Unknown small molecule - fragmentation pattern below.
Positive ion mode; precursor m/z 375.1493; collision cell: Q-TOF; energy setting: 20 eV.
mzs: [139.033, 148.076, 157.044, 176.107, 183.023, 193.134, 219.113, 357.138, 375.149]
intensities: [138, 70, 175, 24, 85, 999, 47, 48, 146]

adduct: [M+H]+
neutral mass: 374.1413
precursor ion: C18H23N4O3S+
neutral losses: H2O (water) to 357.138
formula: C18H22N4O3S
rdbe: 10
groups: amide; urea; benzene ring; thiazole
smiles: CN(C)C(=O)c1cccc(CCNC(=O)Nc2nc3c(s2)COCC3)c1
